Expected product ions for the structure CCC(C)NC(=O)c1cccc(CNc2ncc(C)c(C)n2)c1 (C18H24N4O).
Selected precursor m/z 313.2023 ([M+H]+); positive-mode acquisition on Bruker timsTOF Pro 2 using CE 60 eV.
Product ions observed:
ABUNDANT [>30%] at m/z 91.055 [C7H7+].
LESS ABUNDANT [5-30%] at m/z 119.050 [C8H7O+]	106.066 [C7H8N+]	134.061 [C8H8NO+]	77.039 [C6H5+]	107.061 [C6H7N2+]	79.055 [C6H7+]	136.088 [C7H10N3+].
